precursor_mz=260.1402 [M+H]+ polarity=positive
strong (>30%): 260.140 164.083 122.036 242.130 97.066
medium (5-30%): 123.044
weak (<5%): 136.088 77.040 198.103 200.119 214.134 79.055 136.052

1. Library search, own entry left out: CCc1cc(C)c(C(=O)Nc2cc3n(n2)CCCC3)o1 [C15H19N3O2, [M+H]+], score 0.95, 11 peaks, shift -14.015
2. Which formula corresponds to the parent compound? C14H17N3O2
3. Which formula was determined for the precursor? C14H18N3O2+
4. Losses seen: H2O (water) to 242.130
5. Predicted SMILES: Cc1cc(C)c(C(=O)Nc2cc3n(n2)CCCC3)o1
6. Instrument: Bruker timsTOF Pro 2
7. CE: stepped 20/40/60 eV
8. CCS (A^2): 161.8
